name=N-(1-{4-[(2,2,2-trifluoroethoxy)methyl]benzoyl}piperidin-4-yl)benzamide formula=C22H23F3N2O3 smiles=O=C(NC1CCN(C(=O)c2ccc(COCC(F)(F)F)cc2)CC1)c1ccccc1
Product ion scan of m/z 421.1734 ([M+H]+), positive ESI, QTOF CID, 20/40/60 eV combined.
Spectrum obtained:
Big peaks [above 30% of base peak]: 217.0476 [C10H8F3O2+] 421.1746 [C22H24F3N2O3+]. Mid-size peaks [5-30%]: 89.0387 [C7H5+] 105.0338 [C7H5O+] 77.0385 [C6H5+] 189.0528 [C9H8F3O+] 84.0808 [C5H10N+]. Small peaks [below 5%]: 300.1232 [C15H17F3NO2+] 299.1361 [C15H18F3N2O+] 187.1235 [C12H15N2+] 118.0416 [C8H6O+].
Collision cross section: 207.0
